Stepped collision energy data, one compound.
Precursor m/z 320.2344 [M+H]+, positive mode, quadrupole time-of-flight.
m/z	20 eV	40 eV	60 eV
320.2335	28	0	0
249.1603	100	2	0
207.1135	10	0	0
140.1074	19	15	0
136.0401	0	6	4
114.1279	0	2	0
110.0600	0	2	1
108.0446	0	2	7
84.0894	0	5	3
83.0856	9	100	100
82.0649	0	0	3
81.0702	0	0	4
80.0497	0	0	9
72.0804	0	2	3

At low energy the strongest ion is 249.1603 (C14H21N2O2+), but at high energy 83.0856 (C6H11+) outgrows it.
Question: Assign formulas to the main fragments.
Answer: 249.1603 C14H21N2O2+, 207.1135 C11H15N2O2+, 140.1074 C8H14NO+, 83.0856 C6H11+
Question: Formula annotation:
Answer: C18H29N3O2
Question: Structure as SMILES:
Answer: CN(CC1CCCC1)C(=O)NCC(c1ccco1)N1CCCC1
